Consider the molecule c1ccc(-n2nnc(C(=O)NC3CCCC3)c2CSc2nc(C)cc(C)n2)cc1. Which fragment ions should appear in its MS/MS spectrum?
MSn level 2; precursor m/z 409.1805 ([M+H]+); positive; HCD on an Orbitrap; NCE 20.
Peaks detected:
409.179	100
270.106	33
130.065	30
241.133	27
296.085	19
263.105	16
193.043	12
173.071	11
